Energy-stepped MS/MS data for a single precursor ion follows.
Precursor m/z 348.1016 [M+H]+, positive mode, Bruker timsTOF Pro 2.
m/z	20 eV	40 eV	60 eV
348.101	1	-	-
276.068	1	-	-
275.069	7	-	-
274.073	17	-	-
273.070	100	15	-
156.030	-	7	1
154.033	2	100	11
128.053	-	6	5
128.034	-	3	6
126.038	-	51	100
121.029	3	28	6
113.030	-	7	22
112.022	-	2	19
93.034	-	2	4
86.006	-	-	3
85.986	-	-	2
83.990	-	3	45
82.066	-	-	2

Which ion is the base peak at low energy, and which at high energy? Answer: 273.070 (C14H13N2O2S+) and 126.038 (C6H8NS+), respectively.
FRAGMENTS: 273.070 C14H13N2O2S+, 154.033 C7H8NOS+, 126.038 C6H8NS+, 113.030 C5H7NS+, 112.022 C5H6NS+, 83.990 C3H2NS+
FORMULA: C16H17N3O4S
SMILES: CC(C)c1ncc(C(=O)Nc2ccc(C(=O)NCC(=O)O)cc2)s1
